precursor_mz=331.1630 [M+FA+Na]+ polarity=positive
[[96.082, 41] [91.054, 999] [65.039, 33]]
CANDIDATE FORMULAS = C15H22N2O2 (+0.7 ppm), C10H23ClN6 (+3.9 ppm), C13H27O3P (-5.7 ppm), C8H19FN8O (+6.5 ppm); 8 CHNOPSFCl formulas within 10 ppm
FORMULA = C15H22N2O2
FRAGMENTS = 96.082 C6H10N+; 91.054 C7H7+
SMILES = CCCNC(=O)CCC(=O)Nc1c(C)cccc1C
INSTRUMENT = Bruker timsTOF Pro 2
COLLISION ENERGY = 60 eV
CCS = 167.2
